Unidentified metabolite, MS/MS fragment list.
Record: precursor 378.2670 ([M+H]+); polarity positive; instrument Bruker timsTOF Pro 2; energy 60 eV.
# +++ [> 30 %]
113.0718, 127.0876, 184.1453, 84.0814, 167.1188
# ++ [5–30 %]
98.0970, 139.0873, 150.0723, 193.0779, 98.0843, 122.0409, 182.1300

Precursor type [M+H]+; M(neutral) = 378.2670 - 1.0073 = 377.2597 Da.
Of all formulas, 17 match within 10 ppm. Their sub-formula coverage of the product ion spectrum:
C17H33F2N5O2 -1.3 ppm, 87%
C20H32FN5O +1.7 ppm, 100%
C18H37FN3O2P -2.7 ppm, 87%
C15H35N7O2S +6.4 ppm, 92%
Since C20H32FN5O explains more fragment intensity than any rival, it was chosen (+1.7 ppm, RDBE 7).
Assigned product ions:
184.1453 C9H18N3O+, loss of C11H15FN2
167.1188 C9H15N2O+, loss of C11H18FN3
127.0876 C6H11N2O+, loss of C14H22FN3
113.0718 C5H9N2O+, loss of C15H24FN3
84.0814 C5H10N+, loss of C15H23FN4O; tetrahydropyridinium (piperidine type)
Fragments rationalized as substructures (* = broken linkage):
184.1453 *C(=O)NC(C)CN1CCN(C)CC1
167.1188 *CC(C)NC(=O)N1CCC(*)CC1
It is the C20H32FN5O compound drawn as CC(CN1CCN(C)CC1)NC(=O)N1CCC(Nc2ccccc2F)CC1.
